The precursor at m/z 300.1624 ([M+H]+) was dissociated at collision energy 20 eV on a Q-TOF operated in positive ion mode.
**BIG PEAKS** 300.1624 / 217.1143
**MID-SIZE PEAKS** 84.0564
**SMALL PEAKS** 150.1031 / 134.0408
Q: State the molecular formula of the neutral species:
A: C16H18FN5
Q: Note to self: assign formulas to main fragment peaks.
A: 217.1143 C13H14FN2+; 84.0564 C3H6N3+
Q: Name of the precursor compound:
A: 3-fluoro-4-{[2-(5-methyl-1H-1,2,4-triazol-3-yl)piperidin-1-yl]methyl}benzonitrile
Q: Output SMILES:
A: Cc1nc(C2CCCCN2Cc2ccc(C#N)cc2F)n[nH]1
